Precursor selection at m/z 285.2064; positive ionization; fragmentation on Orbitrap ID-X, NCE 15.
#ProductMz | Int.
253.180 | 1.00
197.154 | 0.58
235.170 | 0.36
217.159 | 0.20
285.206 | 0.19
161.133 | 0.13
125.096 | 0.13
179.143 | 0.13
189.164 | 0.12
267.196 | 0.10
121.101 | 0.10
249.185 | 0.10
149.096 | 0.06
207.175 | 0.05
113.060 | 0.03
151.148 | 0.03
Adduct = [M+H]+
Neutral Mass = 284.1988
Candidate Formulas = C16H28O4 (+1.3 ppm), C7H22F2N10 (-2.0 ppm), C17H24N4 (-3.4 ppm)
Formula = C16H28O4
Fragments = 253.180 C15H25O3+, 235.170 C15H23O2+, 217.159 C15H21O+, 197.154 C12H21O2+, 189.164 C14H21+, 179.143 C12H19O+, 161.133 C12H17+, 125.096 C8H13O+
Rdbe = 3
Class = Organoheterocyclic compounds > Oxepanes
Smiles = O1C(CCCCCC)C2CCC3CCC(O)C(O)C13O2
